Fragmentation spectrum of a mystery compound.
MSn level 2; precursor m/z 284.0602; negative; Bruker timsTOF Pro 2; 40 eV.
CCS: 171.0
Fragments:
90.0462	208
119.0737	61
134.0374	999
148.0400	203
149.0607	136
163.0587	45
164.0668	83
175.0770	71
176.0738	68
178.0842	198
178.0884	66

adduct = [M-H]-
neutral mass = 285.0671
precursor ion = C12H14NO5S-
formula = C12H15NO5S
rdbe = 6
groups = ester; amide; methoxy; benzene ring
smiles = CCNC(=O)CS(=O)(=O)c1ccc(C(=O)OC)cc1
name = methyl 4-[(ethylcarbamoyl)methanesulfonyl]benzoate
